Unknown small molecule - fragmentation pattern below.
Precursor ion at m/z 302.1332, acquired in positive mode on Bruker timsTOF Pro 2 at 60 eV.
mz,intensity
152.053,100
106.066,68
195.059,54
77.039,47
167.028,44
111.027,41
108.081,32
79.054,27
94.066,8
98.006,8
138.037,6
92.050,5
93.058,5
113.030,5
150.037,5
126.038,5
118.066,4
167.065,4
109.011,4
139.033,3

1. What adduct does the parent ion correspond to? [M+H]+
2. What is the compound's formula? C16H19N3OS
3. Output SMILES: Cc1nc2c(s1)C(NC(=O)c1cc(C)c(C)cn1)CCC2
